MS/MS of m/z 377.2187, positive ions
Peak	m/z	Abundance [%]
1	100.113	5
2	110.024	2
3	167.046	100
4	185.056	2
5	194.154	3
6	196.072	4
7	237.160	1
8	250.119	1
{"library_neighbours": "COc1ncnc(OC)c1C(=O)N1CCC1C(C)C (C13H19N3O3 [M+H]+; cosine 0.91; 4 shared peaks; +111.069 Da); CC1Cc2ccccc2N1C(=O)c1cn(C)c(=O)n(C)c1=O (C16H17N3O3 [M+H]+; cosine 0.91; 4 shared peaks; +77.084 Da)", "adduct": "[M+H]+", "formula": "C19H28N4O4", "smiles": "CC1CCN(C(=O)C2CCN(C(=O)c3cn(C)c(=O)n(C)c3=O)CC2)CC1", "instrument": "Bruker timsTOF Pro 2", "collision_energy": "40 eV", "ccs": "192.5"}
